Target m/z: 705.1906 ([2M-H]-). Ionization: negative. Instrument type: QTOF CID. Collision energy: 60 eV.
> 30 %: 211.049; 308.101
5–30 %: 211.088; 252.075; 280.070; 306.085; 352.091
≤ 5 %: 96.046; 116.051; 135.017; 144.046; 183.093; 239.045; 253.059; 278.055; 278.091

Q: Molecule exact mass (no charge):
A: 353.0987
Q: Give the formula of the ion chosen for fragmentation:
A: C32H27F6N6O6-
Q: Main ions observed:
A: 352.091 C16H13F3N3O3-; 211.088 C13H11N2O-; 211.049 C10H6F3N2-
Q: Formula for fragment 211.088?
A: C13H11N2O-
Q: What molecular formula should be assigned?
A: C16H14F3N3O3
Q: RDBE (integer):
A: 10
Q: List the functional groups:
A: carboxylic acid; amide; benzene ring; pyrrolidine; pyrazole; trifluoromethyl
Q: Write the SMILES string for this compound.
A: c1cc(C(=O)N2CCCC2C(=O)O)ccc1-n1ccc(C(F)(F)F)n1
